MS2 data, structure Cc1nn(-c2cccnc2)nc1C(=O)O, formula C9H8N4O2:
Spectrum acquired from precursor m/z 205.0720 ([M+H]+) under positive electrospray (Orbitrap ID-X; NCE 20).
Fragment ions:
MAJOR, >30%:
92.0491; 93.0444; 108.0441; 120.0554; 164.0453
MODERATE, 5-30%:
65.0382; 80.0491 [C5H6N+]; 126.0546; 136.0391; 205.0721 [C9H9N4O2+]
MINOR, <5%:
68.0491; 68.9967
